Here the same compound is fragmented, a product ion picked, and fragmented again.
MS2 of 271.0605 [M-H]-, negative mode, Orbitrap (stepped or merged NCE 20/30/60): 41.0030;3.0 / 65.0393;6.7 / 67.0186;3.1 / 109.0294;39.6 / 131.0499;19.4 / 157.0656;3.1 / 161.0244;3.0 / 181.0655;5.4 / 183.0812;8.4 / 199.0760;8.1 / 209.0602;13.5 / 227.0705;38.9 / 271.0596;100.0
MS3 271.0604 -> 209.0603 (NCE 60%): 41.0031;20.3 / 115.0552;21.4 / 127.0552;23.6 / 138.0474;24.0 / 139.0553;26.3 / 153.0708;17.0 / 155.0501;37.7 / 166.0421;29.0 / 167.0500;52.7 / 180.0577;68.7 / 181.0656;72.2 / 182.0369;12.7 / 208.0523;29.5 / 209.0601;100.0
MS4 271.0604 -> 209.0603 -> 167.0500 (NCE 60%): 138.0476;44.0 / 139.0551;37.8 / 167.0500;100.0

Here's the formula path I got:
C15H11O5- -(CH2O3)-> C14H9O2- -(C2H2O)-> C12H7O-
What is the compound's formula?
C15H12O5
Structural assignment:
Cc1cc(O)c2c(c1)C(=O)OC2c1c(O)cccc1O
Identity:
3-(2,6-dihydroxyphenyl)-4-hydroxy-6-methyl-3H-2-benzofuran-1-one
